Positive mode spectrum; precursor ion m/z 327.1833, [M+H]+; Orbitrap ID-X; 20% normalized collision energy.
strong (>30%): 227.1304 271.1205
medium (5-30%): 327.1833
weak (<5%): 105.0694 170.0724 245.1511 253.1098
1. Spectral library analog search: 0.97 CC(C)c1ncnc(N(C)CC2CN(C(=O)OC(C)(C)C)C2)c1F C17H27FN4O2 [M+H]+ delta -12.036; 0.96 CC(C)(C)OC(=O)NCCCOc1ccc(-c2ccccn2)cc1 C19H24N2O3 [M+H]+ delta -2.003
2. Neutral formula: C15H23FN4O3
3. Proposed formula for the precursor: C15H24FN4O3+
4. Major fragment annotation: 271.1205 C11H16FN4O3+; 227.1304 C10H16FN4O+
5. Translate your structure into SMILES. Cc1nc(N(C)CC2CN(C(=O)OC(C)(C)C)C2)[nH]c(=O)c1F
